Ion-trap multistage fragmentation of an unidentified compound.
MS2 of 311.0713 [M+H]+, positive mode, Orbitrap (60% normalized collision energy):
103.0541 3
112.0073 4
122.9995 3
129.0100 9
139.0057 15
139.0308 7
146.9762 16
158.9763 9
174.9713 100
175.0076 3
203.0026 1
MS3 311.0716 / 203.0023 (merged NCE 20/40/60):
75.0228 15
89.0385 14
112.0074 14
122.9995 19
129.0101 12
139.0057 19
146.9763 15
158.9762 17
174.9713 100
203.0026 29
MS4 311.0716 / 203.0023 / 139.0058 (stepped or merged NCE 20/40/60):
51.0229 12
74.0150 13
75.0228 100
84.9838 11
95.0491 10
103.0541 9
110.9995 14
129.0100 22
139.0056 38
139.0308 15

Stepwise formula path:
C15H17Cl2N2O+, minus C6H8N2 gives C9H9Cl2O+
- Candidate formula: C15H16Cl2N2O
- Suggested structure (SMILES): c1c(Cl)cc(CNCc2cccnc2)c(OCC)c1Cl
- Annotated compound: N-(3,5-dichloro-2-ethoxybenzyl)-N-(3-pyridinylmethyl)amine
